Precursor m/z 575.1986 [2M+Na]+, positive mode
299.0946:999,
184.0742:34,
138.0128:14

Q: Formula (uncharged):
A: C13H16N4OS
Q: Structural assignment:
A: c1cccc(N(C)C(=O)C(C)Sc2nncn2C)c1
Q: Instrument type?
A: Bruker timsTOF Pro 2
Q: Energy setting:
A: 20/40/60 eV combined
Q: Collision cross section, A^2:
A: 235.0
